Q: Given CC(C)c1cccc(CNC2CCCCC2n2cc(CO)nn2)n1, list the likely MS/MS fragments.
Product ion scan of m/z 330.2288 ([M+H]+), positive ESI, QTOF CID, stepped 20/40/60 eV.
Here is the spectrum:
moderate: m/z 272.2126,119.0731 [C8H9N+]
major: m/z 330.2295 [C18H28N5O+],231.1862 [C15H23N2+],284.2126,135.1038 [C9H13N+],258.1969,134.0968 [C9H12N+]
CCS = 180.4
